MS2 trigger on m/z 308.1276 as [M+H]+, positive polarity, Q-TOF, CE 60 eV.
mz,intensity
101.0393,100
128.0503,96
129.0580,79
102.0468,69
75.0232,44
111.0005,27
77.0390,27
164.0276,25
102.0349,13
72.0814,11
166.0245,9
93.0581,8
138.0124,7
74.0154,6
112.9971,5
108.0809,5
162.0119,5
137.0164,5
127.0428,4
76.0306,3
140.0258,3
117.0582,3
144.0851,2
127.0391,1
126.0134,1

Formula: C14H18ClN5O
Groups: amide, secondary amine, benzene ring, aryl chloride
Smiles: CCC(C)(NCc1cn(-c2ccc(Cl)cc2)nn1)C(N)=O
